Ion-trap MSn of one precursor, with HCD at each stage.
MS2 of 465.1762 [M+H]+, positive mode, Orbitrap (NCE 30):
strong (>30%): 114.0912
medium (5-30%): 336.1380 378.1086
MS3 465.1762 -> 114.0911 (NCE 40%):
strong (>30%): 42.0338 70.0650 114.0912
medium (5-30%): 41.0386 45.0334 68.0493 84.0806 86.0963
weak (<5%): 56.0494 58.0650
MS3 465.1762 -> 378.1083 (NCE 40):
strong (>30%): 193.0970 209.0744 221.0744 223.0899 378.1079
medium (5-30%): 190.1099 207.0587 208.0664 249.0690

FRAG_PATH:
C22H27F2N4O3S+ -(C16H15F2N3O2S)-> C6H12NO+
C22H27F2N4O3S+ -(C4H9NO)-> C18H18F2N3O2S+
1. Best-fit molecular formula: C22H26F2N4O3S
2. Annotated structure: O=C(CSc1nc(=O)n(CCN2CCOCC2)c2c1CCCC2)Nc1ccc(F)c(F)c1
